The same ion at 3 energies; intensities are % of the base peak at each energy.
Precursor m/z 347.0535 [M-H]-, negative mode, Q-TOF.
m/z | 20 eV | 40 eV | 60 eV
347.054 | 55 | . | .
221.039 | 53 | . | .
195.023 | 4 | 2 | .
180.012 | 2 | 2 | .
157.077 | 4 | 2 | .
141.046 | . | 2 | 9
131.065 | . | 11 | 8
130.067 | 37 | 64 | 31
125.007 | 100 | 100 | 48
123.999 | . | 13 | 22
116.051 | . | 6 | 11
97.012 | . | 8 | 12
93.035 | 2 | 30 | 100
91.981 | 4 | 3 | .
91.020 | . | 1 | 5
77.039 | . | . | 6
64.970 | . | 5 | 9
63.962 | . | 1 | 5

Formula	C16H16N2O3S2
Smiles	c1(S(=O)CCNS(=O)(=O)c2ccc(C#N)cc2C)ccccc1
